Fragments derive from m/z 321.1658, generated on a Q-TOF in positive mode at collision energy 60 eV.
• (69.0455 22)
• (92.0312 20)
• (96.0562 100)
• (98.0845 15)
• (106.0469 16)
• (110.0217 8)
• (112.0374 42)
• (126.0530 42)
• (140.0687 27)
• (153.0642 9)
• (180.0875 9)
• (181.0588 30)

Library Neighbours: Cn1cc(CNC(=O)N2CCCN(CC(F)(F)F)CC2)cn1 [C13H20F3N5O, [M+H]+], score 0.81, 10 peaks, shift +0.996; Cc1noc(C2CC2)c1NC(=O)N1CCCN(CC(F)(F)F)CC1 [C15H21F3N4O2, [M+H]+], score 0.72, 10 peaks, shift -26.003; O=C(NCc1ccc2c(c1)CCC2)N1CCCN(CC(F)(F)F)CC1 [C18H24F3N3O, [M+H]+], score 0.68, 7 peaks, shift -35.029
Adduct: [M+H]+
Formula: C12H19F3N6O
Fragments: 181.0588 C6H8F3N2O+, 140.0687 C5H9F3N+, 126.0530 C4H7F3N+, 112.0374 C3H5F3N+, 106.0469 C4H6F2N+, 98.0845 C5H10N2+, 92.0312 C3H4F2N+, 69.0455 C3H5N2+
Name: N-[(1-methyl-1H-1,2,4-triazol-3-yl)methyl]-4-(2,2,2-trifluoroethyl)-1,4-diazepane-1-carboxamide
Smiles: c1(CNC(=O)N2CCCN(CC(F)(F)F)CC2)ncn(C)n1
